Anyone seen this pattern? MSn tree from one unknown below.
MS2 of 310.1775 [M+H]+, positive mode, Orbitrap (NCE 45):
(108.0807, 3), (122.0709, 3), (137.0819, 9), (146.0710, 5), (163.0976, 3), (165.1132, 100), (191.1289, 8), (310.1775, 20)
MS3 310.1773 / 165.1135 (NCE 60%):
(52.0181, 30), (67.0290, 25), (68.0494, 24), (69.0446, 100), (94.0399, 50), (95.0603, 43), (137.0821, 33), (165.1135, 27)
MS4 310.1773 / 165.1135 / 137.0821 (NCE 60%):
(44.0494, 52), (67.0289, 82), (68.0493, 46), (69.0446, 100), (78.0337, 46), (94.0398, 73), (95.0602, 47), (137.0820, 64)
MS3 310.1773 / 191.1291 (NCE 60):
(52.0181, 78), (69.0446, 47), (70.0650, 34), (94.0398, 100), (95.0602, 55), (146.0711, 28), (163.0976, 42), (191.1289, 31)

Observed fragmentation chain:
C16H20N7+, minus C8H7N3 gives C8H13N4+, minus C2H4 gives C6H9N4+
C16H20N7+, minus C6H5N3 gives C10H15N4+
- Which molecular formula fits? C16H19N7
- Molecule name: 3-{4-[4-(ethylamino)pyrimidin-2-yl]piperazin-1-yl}pyridine-2-carbonitrile
- Suggested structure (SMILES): CCNc1ccnc(N2CCN(c3cccnc3C#N)CC2)n1
